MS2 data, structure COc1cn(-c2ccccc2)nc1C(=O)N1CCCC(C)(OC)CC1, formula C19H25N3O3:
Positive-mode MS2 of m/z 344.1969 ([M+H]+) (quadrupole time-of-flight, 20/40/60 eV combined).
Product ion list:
intense, 30-100%: [201.067 [C11H9N2O2+]	312.171 [C18H22N3O2+]]
moderate, 5-30%: [104.050	344.197 [C19H26N3O3+]]
faint, 0-5%: [77.039 [C6H5+]	186.043 [C10H6N2O2+]	218.093 [C11H12N3O2+]	230.093 [C12H12N3O2+]]
